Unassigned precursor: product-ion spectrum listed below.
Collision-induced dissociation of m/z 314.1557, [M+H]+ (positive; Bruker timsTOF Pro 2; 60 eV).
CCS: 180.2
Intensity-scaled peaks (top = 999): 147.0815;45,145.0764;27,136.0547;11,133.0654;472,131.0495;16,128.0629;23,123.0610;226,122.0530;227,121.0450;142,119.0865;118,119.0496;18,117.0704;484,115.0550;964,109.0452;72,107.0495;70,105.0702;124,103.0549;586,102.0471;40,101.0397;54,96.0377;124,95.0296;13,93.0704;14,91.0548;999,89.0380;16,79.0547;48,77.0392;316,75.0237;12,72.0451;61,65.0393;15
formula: C19H20FNO2
smiles: O=C(COc1ccc2c(c1)CCC2)NCCc1cccc(F)c1
